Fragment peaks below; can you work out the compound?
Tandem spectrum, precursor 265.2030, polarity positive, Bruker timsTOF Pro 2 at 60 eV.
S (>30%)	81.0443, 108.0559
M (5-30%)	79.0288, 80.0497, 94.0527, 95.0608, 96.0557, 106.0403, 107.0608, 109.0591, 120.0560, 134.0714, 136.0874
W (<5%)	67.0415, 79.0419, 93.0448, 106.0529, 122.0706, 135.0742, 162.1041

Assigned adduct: [M+H]+. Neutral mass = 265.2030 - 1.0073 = 264.1957 Da.
Accurate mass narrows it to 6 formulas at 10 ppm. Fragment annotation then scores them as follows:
C14H24N4O +2.7 ppm, 96%
C12H29N2O2P -3.6 ppm, 65%
C13H29ClN2O -4.2 ppm, 60%
C7H21FN10 +8.5 ppm, 6%
Evidence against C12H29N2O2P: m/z 122.0706 is matched only by C6H8N3+ from C14H24N4O.
Chosen: C14H24N4O. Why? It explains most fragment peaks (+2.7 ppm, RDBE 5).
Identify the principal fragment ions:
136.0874 C7H10N3+, loss of C7H15NO
134.0714 C7H8N3+, loss of C7H17NO
108.0559 C5H6N3+, loss of C9H19NO
107.0608 C6H7N2+, loss of C8H18N2O
106.0403 C5H4N3+, loss of C9H21NO
81.0443 C4H5N2+, loss of C10H20N2O
79.0288 C4H3N2+, loss of C10H22N2O
Interpreted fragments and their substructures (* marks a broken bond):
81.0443 *c1cccnn1
79.0288 *c1cccnn1
Solution: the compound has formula C14H24N4O and SMILES CC(C)C(O)CN1CCCN(c2cccnn2)CC1.
